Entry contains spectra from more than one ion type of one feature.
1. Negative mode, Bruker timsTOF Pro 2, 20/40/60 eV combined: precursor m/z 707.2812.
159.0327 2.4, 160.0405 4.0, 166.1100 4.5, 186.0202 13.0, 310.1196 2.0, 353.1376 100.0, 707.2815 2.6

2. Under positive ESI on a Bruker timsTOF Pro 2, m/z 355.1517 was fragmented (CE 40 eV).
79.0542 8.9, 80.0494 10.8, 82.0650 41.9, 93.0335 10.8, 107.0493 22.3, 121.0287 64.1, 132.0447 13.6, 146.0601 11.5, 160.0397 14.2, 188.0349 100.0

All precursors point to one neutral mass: 354.1442 from 707.2812 as [2M-H]-; 354.1444 from 355.1517 as [M+H]+.
Q: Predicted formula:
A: C17H18N6O3
Q: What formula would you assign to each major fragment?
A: from the [2M-H]- precursor, 353.1376 C17H17N6O3-, 186.0202 C10H4NO3-, 166.1100 C7H12N5-, 160.0405 C9H6NO2-
Q: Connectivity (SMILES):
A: O=C(c1cc(-c2cccc(O)c2)on1)N1CCC(Cc2nnn[nH]2)CC1
